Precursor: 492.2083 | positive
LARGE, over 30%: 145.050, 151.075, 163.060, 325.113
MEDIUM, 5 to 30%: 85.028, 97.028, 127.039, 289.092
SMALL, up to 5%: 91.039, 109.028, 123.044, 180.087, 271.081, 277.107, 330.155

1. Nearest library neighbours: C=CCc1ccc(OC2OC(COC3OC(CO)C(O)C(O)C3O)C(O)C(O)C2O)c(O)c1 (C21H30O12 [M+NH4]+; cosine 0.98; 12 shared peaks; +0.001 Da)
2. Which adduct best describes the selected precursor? [M+NH4]+
3. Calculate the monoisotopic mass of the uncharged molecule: 474.1737
4. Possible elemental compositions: C23H33ClF2N2S2 (+0.6 ppm), C14H27F5N4O8 (-0.9 ppm), C33H27ClO (-1.2 ppm), C21H30O12 (+1.6 ppm); 148 CHNOPSFCl formulas within 5 ppm
5. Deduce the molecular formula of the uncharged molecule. C21H30O12
6. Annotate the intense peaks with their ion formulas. 271.081 C12H15O7+, 163.060 C6H11O5+, 151.075 C9H11O2+, 145.050 C6H9O4+, 127.039 C6H7O3+, 97.028 C5H5O2+, 85.028 C4H5O2+
7. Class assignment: Carbohydrates and carbohydrate conjugates
8. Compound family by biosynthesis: Shikimates and Phenylpropanoids / Phenylpropanoids (C6-C3)
9. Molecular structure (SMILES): c1cc(OC2OC(CO)C(O)C(O)C2O)c(OC2OC(CO)C(O)C(O)C2O)cc1CC=C
10. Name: 3,4-Dihydroxyallylbenzene 3,4-di-O-glucoside
11. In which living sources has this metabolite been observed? Piper retrofractum, Alpinia officinarum
12. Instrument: Orbitrap ID-X
13. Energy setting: 15% (normalized)
